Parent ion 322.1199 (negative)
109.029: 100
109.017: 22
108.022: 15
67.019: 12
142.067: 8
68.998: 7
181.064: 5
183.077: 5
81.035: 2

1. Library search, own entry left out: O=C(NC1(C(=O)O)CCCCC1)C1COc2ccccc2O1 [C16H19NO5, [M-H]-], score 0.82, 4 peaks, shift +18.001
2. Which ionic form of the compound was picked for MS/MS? [M-H]-
3. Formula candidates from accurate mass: C18H17N3O3 (+0.6 ppm), C11H22N3O6P (+7.9 ppm), C15H27Cl2NS (+9.4 ppm); 43 CHNOPSFCl formulas within 10 ppm
4. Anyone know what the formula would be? C18H17N3O3
5. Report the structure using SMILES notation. C(NC(=O)c1cc(O)cc(O)c1)c1cccc(-c2cnn(C)c2)c1
6. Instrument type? Bruker timsTOF Pro 2
7. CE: 60 eV
8. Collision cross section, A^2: 175.8
